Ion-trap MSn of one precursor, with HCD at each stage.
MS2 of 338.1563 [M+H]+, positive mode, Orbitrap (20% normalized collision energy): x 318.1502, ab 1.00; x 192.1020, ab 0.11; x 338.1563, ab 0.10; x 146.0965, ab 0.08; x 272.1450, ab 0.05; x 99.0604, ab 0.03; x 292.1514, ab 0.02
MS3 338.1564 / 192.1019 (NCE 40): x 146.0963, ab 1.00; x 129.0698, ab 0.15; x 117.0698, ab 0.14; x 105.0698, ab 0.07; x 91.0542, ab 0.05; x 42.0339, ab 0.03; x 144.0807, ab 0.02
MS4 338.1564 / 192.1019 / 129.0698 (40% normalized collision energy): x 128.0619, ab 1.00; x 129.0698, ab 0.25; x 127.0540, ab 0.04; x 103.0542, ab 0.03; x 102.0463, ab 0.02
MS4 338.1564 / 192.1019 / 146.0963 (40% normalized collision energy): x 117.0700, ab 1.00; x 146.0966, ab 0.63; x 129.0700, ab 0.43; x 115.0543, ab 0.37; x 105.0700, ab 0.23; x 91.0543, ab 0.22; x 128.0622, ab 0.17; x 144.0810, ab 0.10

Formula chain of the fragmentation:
C18H22F2NO3+, minus C7H8F2O gives C11H14NO2+, minus CH5NO2 gives C10H9+
C18H22F2NO3+, minus C7H8F2O gives C11H14NO2+, minus CH2O2 gives C10H12N+
Question: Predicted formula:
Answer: C18H21F2NO3
Question: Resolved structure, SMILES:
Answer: O=C(C1CCC(F)(F)CC1)N1CCC(C(=O)O)(c2ccccc2)C1
